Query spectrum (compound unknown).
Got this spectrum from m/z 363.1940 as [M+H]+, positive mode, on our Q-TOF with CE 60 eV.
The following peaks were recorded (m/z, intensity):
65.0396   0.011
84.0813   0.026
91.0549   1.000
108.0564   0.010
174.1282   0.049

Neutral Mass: 362.1855
Precursor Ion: C20H23N6O+
Fragments: 174.1282 C12H16N+, 91.0549 C7H7+
Diagnostic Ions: 91.0549 = benzyl/tropylium; 84.0813 = tetrahydropyridinium (piperidine type)
Formula: C20H22N6O
Groups: amide, tertiary amine, benzene ring, piperidine, pyrazole, pyrimidine
Smiles: O=C(Nc1cnn(-c2ncccn2)c1)C1CCCCN1Cc1ccccc1
